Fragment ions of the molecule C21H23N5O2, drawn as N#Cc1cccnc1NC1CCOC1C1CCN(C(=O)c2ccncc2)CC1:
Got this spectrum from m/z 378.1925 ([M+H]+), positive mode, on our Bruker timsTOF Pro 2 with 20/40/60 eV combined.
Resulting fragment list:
peakList <- data.frame(masses = c(378.1932, 106.0293, 146.0720, 78.0347, 158.0720, 80.0504, 91.0548, 120.0561, 259.1452, 119.0859, 203.1186, 93.0705, 135.0556, 187.0876, 79.0421),
  heights = c(100, 26, 22, 10, 8, 8, 4, 4, 4, 4, 3, 3, 2, 2, 2),
  label = c("C21H24N5O2+", "C6H4NO+", "C8H8N3+", "C5H4N+", "C9H8N3+", "C5H6N+", "C7H7+", "C6H6N3+", "C15H19N2O2+", "C9H11+", "C12H15N2O+", "C7H9+", "C7H7N2O+", "C11H11N2O+", "C5H5N+"))
CCS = 195.7
